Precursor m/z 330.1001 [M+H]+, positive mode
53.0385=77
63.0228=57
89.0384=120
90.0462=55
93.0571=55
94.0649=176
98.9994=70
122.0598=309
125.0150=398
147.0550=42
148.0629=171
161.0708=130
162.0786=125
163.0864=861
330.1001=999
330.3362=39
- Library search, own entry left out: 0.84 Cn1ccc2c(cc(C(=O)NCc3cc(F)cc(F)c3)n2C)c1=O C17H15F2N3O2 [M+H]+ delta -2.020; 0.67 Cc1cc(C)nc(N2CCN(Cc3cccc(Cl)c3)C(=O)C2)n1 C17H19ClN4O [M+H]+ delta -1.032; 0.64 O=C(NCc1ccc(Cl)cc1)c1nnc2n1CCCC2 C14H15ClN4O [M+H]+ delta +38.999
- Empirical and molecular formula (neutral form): C17H16ClN3O2
- What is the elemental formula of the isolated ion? C17H17ClN3O2+
- What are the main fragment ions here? 163.0864 C9H11N2O+; 161.0708 C9H9N2O+; 125.0150 C7H6Cl+; 90.0462 C7H6+; 89.0384 C7H5+
- Which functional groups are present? amide, benzene ring, pyridine, aryl chloride
- Known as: N-[(3-CHLOROPHENYL)METHYL]-1,5-DIMETHYL-4-OXO-1H,4H,5H-PYRROLO[3,2-C]PYRIDINE-2-CARBOXAMIDE
- Propose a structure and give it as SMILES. Cn1ccc2c(cc(C(=O)NCc3cccc(Cl)c3)n2C)c1=O
- Which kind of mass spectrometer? Orbitrap ID-X, MSn scans merged into one pseudo-MS2
- Energy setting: NCE 20/40/60 merged
